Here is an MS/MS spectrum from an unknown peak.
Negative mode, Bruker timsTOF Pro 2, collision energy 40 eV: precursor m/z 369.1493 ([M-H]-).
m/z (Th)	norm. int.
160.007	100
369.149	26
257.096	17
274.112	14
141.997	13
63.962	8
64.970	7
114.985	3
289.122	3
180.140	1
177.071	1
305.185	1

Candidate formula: C17H26N2O5S
Which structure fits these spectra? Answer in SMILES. O=C(C1CCOCC1)N1CCCC(CS(=O)(=O)NCc2ccco2)C1
